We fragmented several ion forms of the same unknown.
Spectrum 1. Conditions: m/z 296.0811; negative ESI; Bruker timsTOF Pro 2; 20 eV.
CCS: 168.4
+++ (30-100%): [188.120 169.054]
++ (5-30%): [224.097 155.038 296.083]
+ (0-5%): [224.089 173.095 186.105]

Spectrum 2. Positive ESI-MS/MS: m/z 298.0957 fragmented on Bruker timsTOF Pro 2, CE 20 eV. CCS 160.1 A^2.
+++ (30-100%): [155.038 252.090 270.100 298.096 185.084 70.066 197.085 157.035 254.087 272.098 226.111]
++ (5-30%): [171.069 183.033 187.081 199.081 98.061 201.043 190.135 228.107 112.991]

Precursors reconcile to 297.0884 from 296.0811 as [M-H]-; 297.0884 from 298.0957 as [M+H]+.
Composition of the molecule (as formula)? C13H16ClN3O3. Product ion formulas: from the [M+H]+ precursor, 270.100 C12H17ClN3O2+; 252.090 C12H15ClN3O+; 226.111 C11H17ClN3+; 155.038 C7H8ClN2+; 70.066 C4H8N+. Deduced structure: CC(C)c1ncc(Cl)c(C(=O)N(CC(=O)O)C2CC2)n1.
